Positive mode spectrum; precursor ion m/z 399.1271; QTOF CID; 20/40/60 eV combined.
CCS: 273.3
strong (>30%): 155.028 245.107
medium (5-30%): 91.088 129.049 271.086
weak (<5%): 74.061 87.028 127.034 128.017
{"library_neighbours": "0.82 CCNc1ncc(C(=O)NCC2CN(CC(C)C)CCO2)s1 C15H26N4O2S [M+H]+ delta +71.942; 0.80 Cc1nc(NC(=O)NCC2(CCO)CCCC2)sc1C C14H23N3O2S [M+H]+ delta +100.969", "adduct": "[M+H]+", "formula": "C15H22N6O3S2", "fragments": "271.086 C10H15N4O3S+; 245.107 C9H17N4O2S+; 155.028 C6H7N2OS+; 129.049 C5H9N2S+; 91.088 C3H11N2O+; 74.061 C3H8NO+", "smiles": "Cc1nc(NC(=O)NCC(O)CNC(=O)Nc2nc(C)c(C)s2)sc1C"}
